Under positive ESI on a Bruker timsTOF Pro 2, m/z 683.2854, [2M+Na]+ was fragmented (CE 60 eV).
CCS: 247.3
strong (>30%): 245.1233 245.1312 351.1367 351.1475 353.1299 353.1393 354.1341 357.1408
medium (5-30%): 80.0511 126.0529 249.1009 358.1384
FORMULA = C20H18N4O
FRAGMENTS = 80.0511 C5H6N+
SMILES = O=C(NCc1nccn1Cc1ccccc1)c1cccc2cc[nH]c12
